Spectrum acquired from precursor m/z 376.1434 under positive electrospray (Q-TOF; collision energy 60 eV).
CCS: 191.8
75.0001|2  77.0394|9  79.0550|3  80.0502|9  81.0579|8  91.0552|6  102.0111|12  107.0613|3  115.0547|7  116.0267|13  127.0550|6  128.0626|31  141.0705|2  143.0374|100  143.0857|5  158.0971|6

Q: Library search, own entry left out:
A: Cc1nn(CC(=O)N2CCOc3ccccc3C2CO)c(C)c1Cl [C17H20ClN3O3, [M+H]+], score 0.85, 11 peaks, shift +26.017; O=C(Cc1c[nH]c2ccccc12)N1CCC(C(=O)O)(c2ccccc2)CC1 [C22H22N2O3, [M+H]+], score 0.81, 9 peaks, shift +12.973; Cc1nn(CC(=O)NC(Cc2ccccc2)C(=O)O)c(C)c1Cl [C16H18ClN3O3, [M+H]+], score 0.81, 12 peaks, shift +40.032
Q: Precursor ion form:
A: [M+H]+
Q: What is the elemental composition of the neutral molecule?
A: C19H22ClN3O3
Q: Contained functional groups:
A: carboxylic acid, amide, benzene ring, piperidine, pyrazole, aryl chloride
Q: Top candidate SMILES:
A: Cc1nn(CC(=O)N2CCC(C(=O)O)(c3ccccc3)CC2)c(C)c1Cl
